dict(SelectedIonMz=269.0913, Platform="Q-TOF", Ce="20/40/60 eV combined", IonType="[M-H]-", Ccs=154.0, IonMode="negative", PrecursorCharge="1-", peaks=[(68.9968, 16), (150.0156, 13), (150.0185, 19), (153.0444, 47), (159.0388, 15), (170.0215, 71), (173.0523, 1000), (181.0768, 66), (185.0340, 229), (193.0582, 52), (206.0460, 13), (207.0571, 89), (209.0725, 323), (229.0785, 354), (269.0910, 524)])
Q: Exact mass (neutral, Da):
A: 270.0980
Q: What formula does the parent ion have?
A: C13H12F3N2O-
Q: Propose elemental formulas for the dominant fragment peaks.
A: 229.0785 C13H10FN2O-, 209.0725 C13H9N2O-, 173.0523 C10H6FN2-
Q: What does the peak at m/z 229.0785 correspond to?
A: C13H10FN2O-
Q: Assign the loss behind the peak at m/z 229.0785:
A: F2H2
Q: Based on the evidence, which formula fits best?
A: C13H13F3N2O
Q: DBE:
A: 7
Q: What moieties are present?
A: alcohol, aniline nitrogen, nitrile, benzene ring, trifluoromethyl
Q: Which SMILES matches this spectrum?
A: N#Cc1cc(NC2CCCC2O)ccc1C(F)(F)F
Q: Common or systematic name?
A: 5-[(2-hydroxycyclopentyl)amino]-2-(trifluoromethyl)benzonitrile
